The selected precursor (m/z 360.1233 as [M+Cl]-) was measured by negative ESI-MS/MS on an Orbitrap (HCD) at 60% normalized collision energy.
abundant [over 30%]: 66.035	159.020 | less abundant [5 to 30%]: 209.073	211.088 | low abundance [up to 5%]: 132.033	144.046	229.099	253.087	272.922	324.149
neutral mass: 325.1539
precursor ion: C17H19ClN5O2-
fragments: 66.035 C4H4N-
formula: C17H19N5O2
rdbe: 11
groups: amide; benzene ring
smiles: CC(C)n1nnc2ccc(NC(=O)CCn3cccc3)cc2c1=O
